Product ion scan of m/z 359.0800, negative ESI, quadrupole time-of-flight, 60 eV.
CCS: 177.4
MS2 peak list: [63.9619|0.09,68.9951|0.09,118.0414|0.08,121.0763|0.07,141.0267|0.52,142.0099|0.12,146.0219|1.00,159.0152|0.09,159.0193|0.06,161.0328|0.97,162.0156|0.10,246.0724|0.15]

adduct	[M-H]-
neutral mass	360.0868
precursor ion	C14H14F3N4O2S-
fragments	146.0219 C6H3F3N-, 121.0763 C7H9N2-, 68.9951 CF3-, 63.9619 O2S-
formula	C14H15F3N4O2S
rdbe	8
groups	sulfonamide, pyridine, imidazole, trifluoromethyl
smiles	O=S(=O)(NCc1cn2c(n1)CCCC2)c1ccc(C(F)(F)F)nc1
